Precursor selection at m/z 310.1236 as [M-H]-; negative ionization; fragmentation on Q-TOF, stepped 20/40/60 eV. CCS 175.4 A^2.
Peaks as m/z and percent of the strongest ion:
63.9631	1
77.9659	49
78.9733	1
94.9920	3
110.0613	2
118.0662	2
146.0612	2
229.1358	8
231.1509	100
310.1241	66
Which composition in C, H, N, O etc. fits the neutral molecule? C14H21N3O3S. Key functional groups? amide; sulfonamide; benzene ring; piperidine. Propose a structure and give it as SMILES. Cc1ccc(CNC(=O)C2CCN(S(N)(=O)=O)CC2)cc1. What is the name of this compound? N-[(4-methylphenyl)methyl]-1-sulfamoylpiperidine-4-carboxamide.
